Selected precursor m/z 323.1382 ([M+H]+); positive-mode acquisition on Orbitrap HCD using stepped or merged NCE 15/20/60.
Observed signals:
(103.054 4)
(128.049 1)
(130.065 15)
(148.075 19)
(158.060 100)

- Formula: C19H18N2O3
- Putative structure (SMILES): Cn1ccc2cc(C(=O)NC(Cc3ccccc3)C(=O)O)ccc21
- What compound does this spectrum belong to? EiM08-36796
